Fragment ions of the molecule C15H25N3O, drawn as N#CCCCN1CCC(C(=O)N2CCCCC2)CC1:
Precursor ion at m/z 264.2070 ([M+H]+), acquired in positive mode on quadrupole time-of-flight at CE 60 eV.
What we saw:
68.050	39
82.065	26
83.073	28
96.081	39
111.092	64
123.092	100
151.123	52
CCS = 164.4
